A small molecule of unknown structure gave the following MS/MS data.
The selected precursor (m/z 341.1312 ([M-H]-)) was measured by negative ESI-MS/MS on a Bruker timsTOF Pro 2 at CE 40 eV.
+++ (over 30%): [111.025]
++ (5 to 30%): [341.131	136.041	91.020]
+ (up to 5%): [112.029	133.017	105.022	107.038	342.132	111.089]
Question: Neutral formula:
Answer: C19H19FN2O3
Question: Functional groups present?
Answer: amide; lactam; phenol; benzene ring; aryl fluoride
Question: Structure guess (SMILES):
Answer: CN1C(=O)CC(CNC(=O)c2ccc(O)cc2F)C1c1ccccc1
